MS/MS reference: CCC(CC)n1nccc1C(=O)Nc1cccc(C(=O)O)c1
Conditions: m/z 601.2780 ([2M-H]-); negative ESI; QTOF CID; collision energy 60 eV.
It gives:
abundant (>30%): [118.0295, 162.0191, 180.1134, 256.1457, 300.1346]
less abundant (5-30%): [67.0303, 92.0512, 110.0982, 186.0688, 228.1129, 230.0567]
low abundance (<5%): [163.0863, 230.0606]
CCS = 251.8
